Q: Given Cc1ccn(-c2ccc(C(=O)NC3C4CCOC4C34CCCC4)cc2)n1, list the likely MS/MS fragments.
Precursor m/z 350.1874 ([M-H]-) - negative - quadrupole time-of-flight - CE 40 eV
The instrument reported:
big peaks, over 30%: 157.077 / 97.066
mid-size peaks, 5 to 30%: 350.188 / 320.178 / 280.147 / 252.114
small peaks, up to 5%: 162.093 / 95.051
CCS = 196.6
